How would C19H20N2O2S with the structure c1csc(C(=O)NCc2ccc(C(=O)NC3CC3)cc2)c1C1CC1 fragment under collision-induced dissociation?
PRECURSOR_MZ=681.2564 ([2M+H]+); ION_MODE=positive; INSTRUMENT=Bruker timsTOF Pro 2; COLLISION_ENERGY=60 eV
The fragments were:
+++ (over 30%) | 284.0743 [C16H14NO2S+]
++ (5 to 30%) | 151.0218 [C8H7OS+]	146.0977 [C10H12N+]	105.0339 [C7H5O+]
+ (up to 5%) | 174.0919 [C11H12NO+]	132.0449 [C8H6NO+]	129.0698	123.0270 [C7H7S+]
